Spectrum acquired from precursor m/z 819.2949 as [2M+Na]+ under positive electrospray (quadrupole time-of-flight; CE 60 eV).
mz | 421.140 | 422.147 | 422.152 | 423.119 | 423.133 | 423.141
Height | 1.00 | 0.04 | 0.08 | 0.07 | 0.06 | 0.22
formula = C21H23ClN4O2
fragments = 421.140 C21H23ClN4NaO2+
rdbe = 12
